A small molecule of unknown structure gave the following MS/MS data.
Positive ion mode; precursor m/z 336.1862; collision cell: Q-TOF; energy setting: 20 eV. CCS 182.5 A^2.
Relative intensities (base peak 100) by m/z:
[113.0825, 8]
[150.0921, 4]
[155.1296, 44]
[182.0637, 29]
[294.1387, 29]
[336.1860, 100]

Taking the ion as [M+H]+, the neutral mass is 336.1862 - 1.0073 = 335.1789 Da.
Within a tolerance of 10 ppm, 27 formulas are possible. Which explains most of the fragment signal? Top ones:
C14H30N3O2PS -2.1 ppm, 100%
C16H25N5OS +2.8 ppm, 100%
C15H27ClFN3O2 +4.0 ppm, 100%
C13H23F2N5O3 +6.0 ppm, 100%
Coverage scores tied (C16H25N5OS, C13H23F2N5O3); formula set to C16H25N5OS (+2.8 ppm, RDBE 7).
Main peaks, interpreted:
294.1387 C13H20N5OS+, loss of propene (C3H6)
182.0637 C9H12NOS+, loss of C7H14N4
155.1296 C7H15N4+, loss of C9H11NOS
150.0921 C9H12NO+, loss of C7H14N4S
113.0825 C4H9N4+, loss of C12H17NOS
Product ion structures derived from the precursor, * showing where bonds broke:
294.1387 *n1c(SCc2ncc(C)c(OC)c2C)nnc1N(C)C
182.0637 *SCc1ncc(C)c(OC)c1C
155.1296 *c1nnc(N(C)C)n1C(C)C
150.0921 *Cc1ncc(C)c(OC)c1C
Assigned: 5-{[(4-methoxy-3,5-dimethylpyridin-2-yl)methyl]sulfanyl}-N,N-dimethyl-4-(propan-2-yl)-4H-1,2,4-triazol-3-amine / C16H25N5OS / COc1c(C)cnc(CSc2nnc(N(C)C)n2C(C)C)c1C
